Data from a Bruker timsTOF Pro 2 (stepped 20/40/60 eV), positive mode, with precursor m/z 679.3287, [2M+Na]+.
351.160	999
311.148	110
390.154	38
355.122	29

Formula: C18H21FN4O
Precursor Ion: C36H42F2N8NaO2+
